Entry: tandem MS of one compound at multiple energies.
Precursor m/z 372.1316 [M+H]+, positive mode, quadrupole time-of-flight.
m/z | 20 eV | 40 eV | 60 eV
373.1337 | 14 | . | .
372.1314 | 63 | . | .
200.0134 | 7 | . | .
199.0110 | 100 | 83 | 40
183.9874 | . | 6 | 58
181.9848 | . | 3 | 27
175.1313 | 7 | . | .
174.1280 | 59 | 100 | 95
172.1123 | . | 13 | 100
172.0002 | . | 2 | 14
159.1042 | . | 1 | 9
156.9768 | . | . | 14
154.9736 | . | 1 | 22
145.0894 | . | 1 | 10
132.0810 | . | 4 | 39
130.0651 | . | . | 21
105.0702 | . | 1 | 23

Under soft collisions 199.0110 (C6H7N4S2+) leads; under hard collisions 172.1123 (C12H14N+) leads.
{"formula": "C18H21N5S2", "smiles": "CSc1nc2ncnc(NC(C)c3cccc(N4CCCC4)c3)c2s1"}
